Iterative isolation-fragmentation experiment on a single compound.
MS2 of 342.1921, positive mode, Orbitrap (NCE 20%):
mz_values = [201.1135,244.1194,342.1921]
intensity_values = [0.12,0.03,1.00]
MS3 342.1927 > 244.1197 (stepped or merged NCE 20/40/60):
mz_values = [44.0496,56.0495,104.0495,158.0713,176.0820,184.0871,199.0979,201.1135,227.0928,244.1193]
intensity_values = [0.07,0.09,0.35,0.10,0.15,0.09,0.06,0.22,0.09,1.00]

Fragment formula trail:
C18H24N5O2+ -(C6H10O)-> C12H14N5O+
How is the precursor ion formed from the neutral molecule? [M+H]+. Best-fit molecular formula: C18H23N5O2. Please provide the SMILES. O=C(NC1CCC(O)CC1)N1CCn2c(nnc2-c2ccccc2)C1.
